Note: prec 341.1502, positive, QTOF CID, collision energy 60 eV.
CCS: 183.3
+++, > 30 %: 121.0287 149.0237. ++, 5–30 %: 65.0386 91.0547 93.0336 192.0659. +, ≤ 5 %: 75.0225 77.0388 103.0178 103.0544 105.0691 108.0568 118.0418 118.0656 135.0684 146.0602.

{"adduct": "[M+H]+", "formula": "C19H20N2O4", "precursor_ion": "C19H21N2O4+", "fragments": "192.0659 C10H10NO3+, 149.0237 C8H5O3+, 121.0287 C7H5O2+, 93.0336 C6H5O+, 65.0386 C5H5+", "smiles": "C1CNCC(c2ccccc2OC)N1C(=O)c1cccc(C(=O)O)c1", "name": "3-[2-(2-methoxyphenyl)piperazine-1-carbonyl]benzoic acid"}
